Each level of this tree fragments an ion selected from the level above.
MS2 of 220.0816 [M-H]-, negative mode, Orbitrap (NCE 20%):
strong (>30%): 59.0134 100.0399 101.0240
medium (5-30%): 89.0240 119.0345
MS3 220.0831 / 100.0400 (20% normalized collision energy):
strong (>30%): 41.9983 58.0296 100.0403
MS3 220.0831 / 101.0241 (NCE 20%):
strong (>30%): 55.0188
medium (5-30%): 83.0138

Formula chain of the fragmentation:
C8H14NO6-, minus C4H8O4 gives C4H6NO2-
C8H14NO6-, minus C4H9NO3 gives C4H5O3-
Which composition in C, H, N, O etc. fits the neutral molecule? C8H15NO6. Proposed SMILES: C(O)C1OC(O)C(NC(C)=O)C(O)C1O. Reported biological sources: Homo sapiens, Escherichia coli and 1 more.
